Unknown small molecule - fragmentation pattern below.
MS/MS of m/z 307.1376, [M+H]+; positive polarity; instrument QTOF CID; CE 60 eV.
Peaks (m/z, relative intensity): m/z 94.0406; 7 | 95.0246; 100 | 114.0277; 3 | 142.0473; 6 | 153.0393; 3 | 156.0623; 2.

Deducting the [M+H]+ adduct from the precursor gives 307.1376 - 1.0073 = 306.1303 Da.
With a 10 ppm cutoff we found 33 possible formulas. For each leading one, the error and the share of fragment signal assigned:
C12H17F3N4O2 -0.1 ppm, 100%
C10H14N10O2 +0.7 ppm, 100%
C15H16F2N4O +3.6 ppm, 100%
C9H18N6O6 +5.0 ppm, 100%
C8H13F3N10 +8.7 ppm, 100%
The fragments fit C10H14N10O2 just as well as C15H16F2N4O, but the true formula is C15H16F2N4O (+3.6 ppm, RDBE 9).
Product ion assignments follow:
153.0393 C8H5F2N+, loss of C7H12N3O
142.0473 C7H6F2N+, loss of C8H11N3O
95.0246 C4H3N2O+, loss of C11H14F2N2
Structural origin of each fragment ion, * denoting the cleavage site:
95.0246 *C(=O)c1cc[nH]n1
Identification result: 1-(3,4-difluorophenyl)-4-(1H-pyrazole-3-carbonyl)-1,4-diazepane (C15H16F2N4O) with SMILES O=C(c1cc[nH]n1)N1CCCN(c2ccc(F)c(F)c2)CC1.
